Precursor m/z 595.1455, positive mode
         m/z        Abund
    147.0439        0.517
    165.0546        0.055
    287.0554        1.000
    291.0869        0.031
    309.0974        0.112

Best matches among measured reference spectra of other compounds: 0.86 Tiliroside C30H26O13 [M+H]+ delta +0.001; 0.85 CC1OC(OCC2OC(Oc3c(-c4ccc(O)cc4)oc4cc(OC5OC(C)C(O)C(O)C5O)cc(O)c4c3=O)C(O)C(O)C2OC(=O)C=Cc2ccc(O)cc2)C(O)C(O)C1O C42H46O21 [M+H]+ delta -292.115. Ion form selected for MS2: [M+H]+. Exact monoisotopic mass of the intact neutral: 594.1373. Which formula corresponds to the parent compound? C30H26O13. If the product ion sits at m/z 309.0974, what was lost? C15H10O6. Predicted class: Flavonoid glycosides. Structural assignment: O=C(C=Cc1ccc(O)cc1)OCC1OC(Oc2ccc3c(=O)cc(-c4ccc(O)c(O)c4)oc3c2O)C(O)C(O)C1O. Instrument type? Orbitrap ID-X. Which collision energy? NCE 15.
